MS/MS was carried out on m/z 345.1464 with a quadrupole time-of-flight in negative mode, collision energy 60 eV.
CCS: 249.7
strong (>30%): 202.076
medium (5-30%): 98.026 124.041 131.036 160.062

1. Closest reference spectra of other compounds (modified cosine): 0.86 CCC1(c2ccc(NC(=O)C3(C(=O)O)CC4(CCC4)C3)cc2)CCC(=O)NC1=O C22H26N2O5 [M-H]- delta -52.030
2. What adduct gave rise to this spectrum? [M-H]-
3. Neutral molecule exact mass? 346.1529
4. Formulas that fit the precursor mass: C18H22N2O5 (+2.3 ppm), C16H19FN6O2 (-4.8 ppm), C13H28F2N2O2S2 (-6.8 ppm), C15H26N2O5S (-7.4 ppm), C23H22O3 (-9.3 ppm); 65 CHNOPSFCl formulas within 10 ppm
5. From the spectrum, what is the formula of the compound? C18H22N2O5
6. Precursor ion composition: C18H21N2O5-
7. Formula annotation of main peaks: 202.076 C11H10N2O2-, 124.041 C6H6NO2-, 98.026 C4H4NO2-
8. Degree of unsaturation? 9
9. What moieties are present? carboxylic acid; amide; imide; benzene ring
10. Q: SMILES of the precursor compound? CCC1(c2ccc(NC(=O)C(C)(C)C(=O)O)cc2)CCC(=O)NC1=O
